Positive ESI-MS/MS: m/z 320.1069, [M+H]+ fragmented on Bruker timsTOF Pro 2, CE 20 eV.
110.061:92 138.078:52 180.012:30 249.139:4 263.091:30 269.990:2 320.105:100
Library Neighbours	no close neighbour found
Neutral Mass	319.0991
Formula	C15H17N3O3S
Fragments	180.012 C8H6NO2S+, 138.078 C7H10N2O+, 110.061 C6H8NO+
Rdbe	9
Smiles	Cc1cc(S(=O)(=O)N2CCCC3C(=O)NCC32)ccc1C#N
